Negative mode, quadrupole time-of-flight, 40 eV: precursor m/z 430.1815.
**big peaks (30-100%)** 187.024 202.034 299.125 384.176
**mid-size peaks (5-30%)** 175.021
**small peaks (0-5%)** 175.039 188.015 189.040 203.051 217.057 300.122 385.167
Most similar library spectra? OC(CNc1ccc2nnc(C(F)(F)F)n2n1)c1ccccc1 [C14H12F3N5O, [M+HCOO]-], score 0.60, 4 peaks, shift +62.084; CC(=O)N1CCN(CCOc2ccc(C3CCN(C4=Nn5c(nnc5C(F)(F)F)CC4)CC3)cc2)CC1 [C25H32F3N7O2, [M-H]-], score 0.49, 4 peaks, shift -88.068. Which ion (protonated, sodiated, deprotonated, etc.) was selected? [M+HCOO]-. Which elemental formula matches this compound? C16H22F3N7O. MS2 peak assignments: 299.125 C12H14F3N6-, 202.034 C6H3F3N5-, 187.024 C6H2F3N4-. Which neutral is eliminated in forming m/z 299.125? C5H9NO3. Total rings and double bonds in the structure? 8. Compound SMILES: FC(F)(F)c1nnc2ccc(N3CCCN(CC(=O)NC(C)C)CC3)nn12.
